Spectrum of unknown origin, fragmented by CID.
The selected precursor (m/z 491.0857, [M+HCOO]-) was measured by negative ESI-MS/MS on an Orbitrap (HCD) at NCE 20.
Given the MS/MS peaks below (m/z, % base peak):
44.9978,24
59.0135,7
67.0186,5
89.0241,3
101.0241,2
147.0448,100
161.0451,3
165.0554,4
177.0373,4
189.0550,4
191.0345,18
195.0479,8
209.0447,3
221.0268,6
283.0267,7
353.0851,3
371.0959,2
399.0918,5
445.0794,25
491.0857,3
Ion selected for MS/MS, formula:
C19H23O13S-
What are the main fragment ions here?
445.0794 C18H21O11S-, 195.0479 C10H11O2S-, 191.0345 C10H7O4-, 147.0448 C9H7O2-, 44.9978 CHO2-
Which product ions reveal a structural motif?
59.0135 = acetate or sugar cross-ring ion
Write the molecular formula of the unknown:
C18H22O11S
Calculate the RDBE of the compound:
8
Substructures:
lactone; alcohol; thioether; glycoside
Q: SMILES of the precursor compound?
CSC(=O)OCC1=CC2OC(=O)C3=COC(OC4OC(CO)C(O)C(O)C4O)C1C32
Which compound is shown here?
Paederoside
Most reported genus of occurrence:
Paederia
